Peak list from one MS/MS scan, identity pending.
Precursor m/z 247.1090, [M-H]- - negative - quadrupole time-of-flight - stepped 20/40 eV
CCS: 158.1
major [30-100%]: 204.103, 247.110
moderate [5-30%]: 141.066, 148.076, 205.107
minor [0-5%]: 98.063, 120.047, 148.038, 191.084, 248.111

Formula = C13H16N2O3
Smiles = CC1NC(=O)N(Cc2cccc(O)c2)C(=O)C1C
